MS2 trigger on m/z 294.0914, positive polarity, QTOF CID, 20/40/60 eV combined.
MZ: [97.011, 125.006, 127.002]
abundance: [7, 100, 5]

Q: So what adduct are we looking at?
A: [M+H]+
Q: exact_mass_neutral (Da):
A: 293.0834
Q: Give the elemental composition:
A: C13H15N3O3S
Q: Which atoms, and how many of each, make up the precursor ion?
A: C13H16N3O3S+
Q: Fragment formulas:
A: 125.006 C6H5OS+; 97.011 C5H5S+
Q: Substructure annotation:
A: amide, morpholine, thiophene
Q: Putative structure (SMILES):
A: n1oc(C2COCCN2C(=O)c2ccc(C)s2)nc1C
